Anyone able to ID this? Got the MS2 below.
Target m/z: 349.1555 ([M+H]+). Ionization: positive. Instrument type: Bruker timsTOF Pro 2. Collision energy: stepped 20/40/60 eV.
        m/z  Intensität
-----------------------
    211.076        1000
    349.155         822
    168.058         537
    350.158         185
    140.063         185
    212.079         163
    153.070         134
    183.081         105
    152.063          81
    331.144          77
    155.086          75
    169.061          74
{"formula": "C21H20N2O3", "smiles": "n1c(C)ccc(OC)c1NC(=O)c1ccc(OC)c(-c2ccccc2)c1"}
